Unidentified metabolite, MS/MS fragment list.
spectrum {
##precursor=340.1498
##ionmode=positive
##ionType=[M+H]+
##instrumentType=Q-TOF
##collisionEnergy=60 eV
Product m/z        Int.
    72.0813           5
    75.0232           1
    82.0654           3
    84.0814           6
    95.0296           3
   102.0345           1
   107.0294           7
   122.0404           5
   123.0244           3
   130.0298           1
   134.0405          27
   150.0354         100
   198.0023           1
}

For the [M+H]+ case the neutral comes to 340.1498 - 1.0073 = 339.1425 Da.
Taking C16H22FN3O2S from the 49 candidates at 10 ppm (+2.5 ppm error, RDBE 7).
Which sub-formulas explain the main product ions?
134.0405 C8H5FN+, loss of C8H18N2O2S
84.0814 C5H10N+, loss of C11H13FN2O2S
72.0813 C4H10N+, loss of C12H13FN2O2S
Best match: CCN(C)CC1CCN(S(=O)(=O)c2c[nH]c3cccc(F)c23)C1 [C16H22FN3O2S]
